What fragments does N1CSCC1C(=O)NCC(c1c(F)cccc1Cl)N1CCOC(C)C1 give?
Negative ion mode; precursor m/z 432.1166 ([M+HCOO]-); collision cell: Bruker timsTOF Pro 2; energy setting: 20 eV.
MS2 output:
114.001 138
251.096 227
320.117 999
366.107 59
CCS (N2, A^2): 197.6
